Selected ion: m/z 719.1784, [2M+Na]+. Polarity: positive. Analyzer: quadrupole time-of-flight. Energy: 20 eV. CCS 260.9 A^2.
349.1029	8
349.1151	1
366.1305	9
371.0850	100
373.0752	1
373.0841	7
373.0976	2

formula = C17H17FN2O3S
precursor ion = C34H34F2N4NaO6S2+
